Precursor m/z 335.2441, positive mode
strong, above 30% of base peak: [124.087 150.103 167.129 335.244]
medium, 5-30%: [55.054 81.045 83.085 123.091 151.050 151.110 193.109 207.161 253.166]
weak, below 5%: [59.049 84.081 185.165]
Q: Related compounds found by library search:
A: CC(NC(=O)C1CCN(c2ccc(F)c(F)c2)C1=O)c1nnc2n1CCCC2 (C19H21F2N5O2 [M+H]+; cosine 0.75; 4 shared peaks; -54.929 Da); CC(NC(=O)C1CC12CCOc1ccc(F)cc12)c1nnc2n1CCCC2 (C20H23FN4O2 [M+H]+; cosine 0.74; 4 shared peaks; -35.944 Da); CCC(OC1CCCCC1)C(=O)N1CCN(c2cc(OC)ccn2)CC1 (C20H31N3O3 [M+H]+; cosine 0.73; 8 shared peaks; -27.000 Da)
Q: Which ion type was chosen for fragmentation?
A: [M+H]+
Q: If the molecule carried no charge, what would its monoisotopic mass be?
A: 334.2369
Q: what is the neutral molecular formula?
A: C18H30N4O2
Q: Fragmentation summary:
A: 253.166 C12H21N4O2+, 207.161 C11H19N4+, 167.129 C8H15N4+, 150.103 C8H12N3+, 124.087 C6H10N3+
Q: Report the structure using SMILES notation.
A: CCC(OC1CCCCC1)C(=O)NC(C)c1nnc2n1CCCC2
Q: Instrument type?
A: Orbitrap ID-X
Q: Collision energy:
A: NCE 20/45/60 merged
